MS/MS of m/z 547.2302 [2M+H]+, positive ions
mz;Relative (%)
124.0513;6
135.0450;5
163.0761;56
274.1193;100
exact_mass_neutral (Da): 273.1113. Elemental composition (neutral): C14H15N3O3. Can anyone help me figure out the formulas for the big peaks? 274.1193 C14H16N3O3+, 163.0761 C10H11O2+, 135.0450 C8H7O2+, 124.0513 C5H6N3O+. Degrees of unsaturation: 9. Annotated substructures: benzene ring; pyrimidine. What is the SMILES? Oc1cc(NCc2ccc3c(c2)OCCCO3)ncn1. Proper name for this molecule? 6-{[(3,4-dihydro-2H-1,5-benzodioxepin-7-yl)methyl]amino}pyrimidin-4-ol. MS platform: Bruker timsTOF Pro 2. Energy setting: 20/40/60 eV combined. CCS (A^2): 215.9.
